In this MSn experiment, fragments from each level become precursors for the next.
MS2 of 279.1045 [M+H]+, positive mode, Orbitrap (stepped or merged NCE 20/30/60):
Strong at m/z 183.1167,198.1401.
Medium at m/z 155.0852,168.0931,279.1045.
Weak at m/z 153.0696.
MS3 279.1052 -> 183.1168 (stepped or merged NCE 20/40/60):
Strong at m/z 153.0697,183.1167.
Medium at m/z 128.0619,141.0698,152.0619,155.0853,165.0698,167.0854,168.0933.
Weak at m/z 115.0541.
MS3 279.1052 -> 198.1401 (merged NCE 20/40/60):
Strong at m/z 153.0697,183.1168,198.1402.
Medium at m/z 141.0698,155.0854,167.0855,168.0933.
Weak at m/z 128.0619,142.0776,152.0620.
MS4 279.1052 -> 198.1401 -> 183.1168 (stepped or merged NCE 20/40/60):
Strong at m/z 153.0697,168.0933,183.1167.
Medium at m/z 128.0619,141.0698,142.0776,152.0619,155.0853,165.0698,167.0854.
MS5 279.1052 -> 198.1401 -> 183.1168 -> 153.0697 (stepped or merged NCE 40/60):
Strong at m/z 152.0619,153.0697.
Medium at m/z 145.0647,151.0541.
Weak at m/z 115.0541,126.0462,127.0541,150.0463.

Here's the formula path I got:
C15H19O3S+ -(CH4O3S)-> C14H15+
C15H19O3S+ -(HO3S)-> C15H18+ -(CH3)-> C14H15+ -(C2H6)-> C12H9+
FORMULA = C15H18O3S
CLASS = Prenol lipids / Sesquiterpenoids
SMILES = Cc1cc(S(=O)(=O)O)c2c(C)ccc(C(C)C)cc1-2
NAME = Gualenic acid
